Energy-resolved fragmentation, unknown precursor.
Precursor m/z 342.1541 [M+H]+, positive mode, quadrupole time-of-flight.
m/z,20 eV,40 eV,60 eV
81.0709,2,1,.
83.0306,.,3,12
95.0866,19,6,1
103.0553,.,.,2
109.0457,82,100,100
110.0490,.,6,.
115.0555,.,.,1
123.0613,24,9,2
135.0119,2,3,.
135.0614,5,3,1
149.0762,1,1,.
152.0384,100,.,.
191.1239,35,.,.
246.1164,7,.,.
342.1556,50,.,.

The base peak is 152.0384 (C4H10NO3S+) when the collision energy is low and 109.0457 (C7H6F+) when it is high.
fragments	191.1239 C13H16F+; 152.0384 C4H10NO3S+; 123.0613 C8H8F+; 109.0457 C7H6F+; 95.0866 C7H11+
formula	C17H24FNO3S
smiles	CCS(=O)(=O)CC(=O)NCC1(c2ccc(F)cc2)CCCCC1
